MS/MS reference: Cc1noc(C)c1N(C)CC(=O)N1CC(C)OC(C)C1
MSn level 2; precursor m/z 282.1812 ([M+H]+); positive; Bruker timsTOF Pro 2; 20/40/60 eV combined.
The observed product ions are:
strong (>30%): 98.061 100.076 126.056 128.108 139.087 241.155
medium (5-30%): 70.066
CCS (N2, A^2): 170.7
